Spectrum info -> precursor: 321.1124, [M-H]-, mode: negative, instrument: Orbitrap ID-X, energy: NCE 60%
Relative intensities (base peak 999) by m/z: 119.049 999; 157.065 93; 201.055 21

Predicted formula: C20H18O4. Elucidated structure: CC1(C)C=Cc2c(ccc(C(=O)C=Cc3ccc(O)cc3)c2O)O1. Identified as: Isobavachromene. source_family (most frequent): Moraceae.
